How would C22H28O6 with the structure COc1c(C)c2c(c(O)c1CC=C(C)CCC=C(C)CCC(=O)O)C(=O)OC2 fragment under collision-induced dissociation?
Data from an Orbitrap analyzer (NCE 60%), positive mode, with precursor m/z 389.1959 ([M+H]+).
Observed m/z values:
67.0543,0.031 (C5H7+) / 79.0543,0.037 (C6H7+) / 81.0699,0.101 (C6H9+) / 85.0649,0.043 (C5H9O+) / 91.0543,0.216 (C7H7+) / 93.0700,0.031 (C7H9+) / 95.0856,0.036 (C7H11+) / 103.0543,0.199 (C8H7+) / 107.0856,0.039 (C8H11+) / 109.0649,0.058 (C7H9O+) / 123.0806,0.034 (C8H11O+) / 131.0494,0.068 (C9H7O+) / 135.0807,0.050 (C9H11O+) / 159.0443,1.000 (C10H7O2+) / 177.0551,0.979 (C10H9O3+) / 179.0708,0.048 (C10H11O3+) / 195.0656,0.024 (C10H11O4+) / 203.1073,0.065 (C13H15O2+) / 207.0657,0.523 (C11H11O4+) / 247.0972,0.067 (C14H15O4+)
